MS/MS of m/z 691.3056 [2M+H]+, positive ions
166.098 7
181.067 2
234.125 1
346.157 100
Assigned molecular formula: C18H20FN3O3. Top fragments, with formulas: 346.157 C18H21FN3O3+, 166.098 C8H12N3O+. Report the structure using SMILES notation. Cn1nc2c(cc1=O)CN(C(=O)CCCc1ccc(O)c(F)c1)CC2. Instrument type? Bruker timsTOF Pro 2. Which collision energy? stepped 20/40/60 eV. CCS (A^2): 237.3.
